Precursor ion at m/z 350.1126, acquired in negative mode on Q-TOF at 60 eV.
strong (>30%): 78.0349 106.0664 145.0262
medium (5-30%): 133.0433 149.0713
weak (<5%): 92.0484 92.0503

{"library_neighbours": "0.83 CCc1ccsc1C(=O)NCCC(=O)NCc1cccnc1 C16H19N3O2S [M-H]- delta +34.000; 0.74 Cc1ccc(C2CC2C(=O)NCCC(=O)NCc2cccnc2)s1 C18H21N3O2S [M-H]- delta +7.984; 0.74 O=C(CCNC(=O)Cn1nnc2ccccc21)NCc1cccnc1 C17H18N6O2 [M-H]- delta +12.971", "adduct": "[M-H]-", "candidate_formulas": "C19H20ClF2NO (-0.8 ppm), C17H16F3N3O2 (+1.2 ppm), C10H24F2N3O4PS (+1.6 ppm), C16H18FN3O5 (-9.0 ppm); 78 CHNOPSFCl formulas within 10 ppm", "formula": "C17H16F3N3O2", "groups": "amide; benzene ring; pyridine; trifluoromethyl", "smiles": "O=C(CCNC(=O)c1ccc(C(F)(F)F)cc1)NCc1cccnc1"}
